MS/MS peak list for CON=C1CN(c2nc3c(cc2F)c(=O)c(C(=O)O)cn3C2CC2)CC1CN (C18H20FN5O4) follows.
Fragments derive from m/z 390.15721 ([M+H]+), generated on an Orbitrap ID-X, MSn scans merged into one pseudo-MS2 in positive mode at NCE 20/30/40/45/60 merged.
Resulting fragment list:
390.15744 [74%]  330.11224 [33%]  329.10450 [36%]  313.13304 [54%]  285.11433 [100%]  276.07762 [88%]  266.11575 [23%]  265.10788 [89%]  264.07757 [30%]  258.06675 [34%]  244.07508 [88%]  232.08780 [23%]  204.05656 [16%]  95.06011 [40%]  83.06008 [77%]  56.04933 [57%]
